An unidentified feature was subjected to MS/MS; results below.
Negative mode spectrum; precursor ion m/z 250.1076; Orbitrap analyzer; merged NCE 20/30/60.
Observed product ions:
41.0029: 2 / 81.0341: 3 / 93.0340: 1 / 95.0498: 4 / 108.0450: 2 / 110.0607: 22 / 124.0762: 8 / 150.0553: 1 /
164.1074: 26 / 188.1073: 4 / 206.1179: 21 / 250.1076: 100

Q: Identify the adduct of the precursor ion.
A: [M-H]-
Q: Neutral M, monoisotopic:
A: 251.1158
Q: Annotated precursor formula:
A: C13H16NO4-
Q: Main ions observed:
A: 206.1179 C12H16NO2-; 188.1073 C12H14NO-; 164.1074 C10H14NO-; 124.0762 C7H10NO-; 110.0607 C6H8NO-; 95.0498 C6H7O-
Q: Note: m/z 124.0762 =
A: C7H10NO-
Q: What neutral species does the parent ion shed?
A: CO2 (carbon dioxide) to 206.1179
Q: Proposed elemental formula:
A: C13H17NO4
Q: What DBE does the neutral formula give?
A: 6
Q: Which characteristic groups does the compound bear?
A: carboxylic acid, amide, piperidine, furan
Q: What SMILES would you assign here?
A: Cc1cc(C)c(C(=O)N2CCCCC2C(=O)O)o1
